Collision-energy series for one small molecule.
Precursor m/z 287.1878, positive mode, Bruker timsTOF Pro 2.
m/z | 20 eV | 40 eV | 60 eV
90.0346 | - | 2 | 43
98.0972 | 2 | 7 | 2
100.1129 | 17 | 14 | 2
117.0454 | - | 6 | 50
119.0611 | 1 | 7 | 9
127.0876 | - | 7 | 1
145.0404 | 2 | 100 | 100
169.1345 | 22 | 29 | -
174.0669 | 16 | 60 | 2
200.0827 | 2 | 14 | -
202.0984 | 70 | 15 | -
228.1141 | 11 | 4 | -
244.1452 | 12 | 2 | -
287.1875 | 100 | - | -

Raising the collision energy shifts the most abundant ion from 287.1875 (C16H23N4O+) to 145.0404 (C8H5N2O+).
Question: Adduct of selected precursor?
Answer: [M+H]+
Question: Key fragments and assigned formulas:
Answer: 244.1452 C14H18N3O+; 228.1141 C13H14N3O+; 202.0984 C11H12N3O+; 200.0827 C11H10N3O+; 174.0669 C9H8N3O+; 169.1345 C9H17N2O+; 145.0404 C8H5N2O+; 117.0454 C7H5N2+
Question: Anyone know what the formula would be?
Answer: C16H22N4O
Question: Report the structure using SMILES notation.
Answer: CCCN1CCCN(C(=O)c2nc3ccccc3[nH]2)CC1
